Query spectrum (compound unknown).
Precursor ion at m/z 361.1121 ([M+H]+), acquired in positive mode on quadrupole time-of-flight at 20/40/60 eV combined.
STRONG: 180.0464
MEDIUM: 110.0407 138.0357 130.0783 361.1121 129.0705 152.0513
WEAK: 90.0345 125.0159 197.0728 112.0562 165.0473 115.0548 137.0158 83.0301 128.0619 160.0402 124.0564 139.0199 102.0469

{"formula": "C19H18ClFN2O2", "name": "N-{[1-(3-chlorophenyl)cyclopropyl]methyl}-3-acetamido-4-fluorobenzamide", "smiles": "O=C(C)Nc1cc(C(=O)NCC2(c3cccc(Cl)c3)CC2)ccc1F"}
